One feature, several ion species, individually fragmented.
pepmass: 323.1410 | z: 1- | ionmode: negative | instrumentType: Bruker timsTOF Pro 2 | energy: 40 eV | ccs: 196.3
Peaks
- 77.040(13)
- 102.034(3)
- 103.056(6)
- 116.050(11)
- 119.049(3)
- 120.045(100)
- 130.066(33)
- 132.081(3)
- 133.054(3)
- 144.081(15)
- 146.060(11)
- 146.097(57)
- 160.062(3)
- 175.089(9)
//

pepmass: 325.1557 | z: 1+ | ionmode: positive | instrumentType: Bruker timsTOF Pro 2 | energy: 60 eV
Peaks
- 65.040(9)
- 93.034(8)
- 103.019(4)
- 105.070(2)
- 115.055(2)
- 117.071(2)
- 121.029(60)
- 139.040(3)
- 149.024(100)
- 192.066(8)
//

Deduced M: 324.1483 from 323.1410 as [M-H]-, 324.1484 from 325.1557 as [M+H]+.
formula	C19H20N2O3
fragments	from the [M+H]+ precursor, 192.066 C10H10NO3+, 149.024 C8H5O3+, 121.029 C7H5O2+, 93.034 C6H5O+, 65.040 C5H5+
smiles	c12ccccc1CN(CCNC(=O)c1ccc(C(=O)O)cc1)CC2
